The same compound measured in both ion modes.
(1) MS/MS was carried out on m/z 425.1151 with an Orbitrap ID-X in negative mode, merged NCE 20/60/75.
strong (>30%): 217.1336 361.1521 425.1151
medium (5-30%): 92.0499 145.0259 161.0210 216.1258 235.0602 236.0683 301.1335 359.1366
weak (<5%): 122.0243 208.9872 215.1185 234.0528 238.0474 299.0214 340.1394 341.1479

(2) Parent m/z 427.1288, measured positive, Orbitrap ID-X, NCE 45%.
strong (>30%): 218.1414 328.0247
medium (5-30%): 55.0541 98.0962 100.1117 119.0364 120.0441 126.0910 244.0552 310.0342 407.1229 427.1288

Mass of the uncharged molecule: 426.1224 from 425.1151 as [M-H]-, 426.1215 from 427.1288 as [M+H]+.
Formula: C20H21F3N2O3S
Fragments: from the [M+H]+ precursor, 328.0247 C14H9F3NO3S+; 310.0342 C14H10F2NO3S+; 218.1414 C13H18N2O+; 119.0364 C7H5NO+; 98.0962 C6H12N+
Smiles: O=C(c1ccc(NS(=O)(=O)c2cccc(C(F)(F)F)c2)cc1)N1CCCCCC1
